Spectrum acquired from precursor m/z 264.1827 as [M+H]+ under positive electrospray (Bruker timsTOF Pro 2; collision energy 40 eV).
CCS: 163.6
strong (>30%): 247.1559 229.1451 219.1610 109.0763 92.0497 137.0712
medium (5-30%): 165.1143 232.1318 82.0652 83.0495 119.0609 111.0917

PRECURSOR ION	C13H22N5O+
FRAGMENTS	247.1559 C13H19N4O+, 229.1451 C13H17N4+, 219.1610 C12H19N4+
NEUTRAL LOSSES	H3N (ammonia) to 247.1559; CH3NO (formamide (or NH3 + CO)) to 219.1610
FORMULA	C13H21N5O
GROUPS	amide, aniline nitrogen, pyrrolidine
SMILES	CCc1nnc(N2CC(C)C(C(N)=O)C2)nc1CC
NAME	(3S,4S)-1-(5,6-diethyl-1,2,4-triazin-3-yl)-4-methylpyrrolidine-3-carboxamide
